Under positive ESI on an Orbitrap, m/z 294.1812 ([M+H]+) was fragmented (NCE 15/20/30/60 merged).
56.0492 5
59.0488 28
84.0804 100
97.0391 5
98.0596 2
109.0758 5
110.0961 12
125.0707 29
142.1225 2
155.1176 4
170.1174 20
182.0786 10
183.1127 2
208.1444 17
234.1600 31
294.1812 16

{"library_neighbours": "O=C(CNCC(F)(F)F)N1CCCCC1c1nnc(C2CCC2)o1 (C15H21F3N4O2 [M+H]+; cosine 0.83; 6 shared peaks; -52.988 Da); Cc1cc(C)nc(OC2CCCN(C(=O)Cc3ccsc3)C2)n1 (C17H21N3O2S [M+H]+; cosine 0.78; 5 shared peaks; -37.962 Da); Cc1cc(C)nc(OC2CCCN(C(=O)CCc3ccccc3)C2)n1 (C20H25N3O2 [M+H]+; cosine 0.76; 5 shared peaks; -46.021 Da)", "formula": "C15H23N3O3", "fragments": "234.1600 C13H20N3O+, 208.1444 C11H18N3O+, 170.1174 C9H16NO2+, 125.0707 C6H9N2O+, 110.0961 C7H12N+, 97.0391 C4H5N2O+, 84.0804 C5H10N+, 59.0488 C3H7O+", "diagnostic_ions": "84.0804 = tetrahydropyridinium (piperidine type)", "smiles": "COC(C)C(=O)N1CCCCC1c1nnc(C2CCC2)o1"}
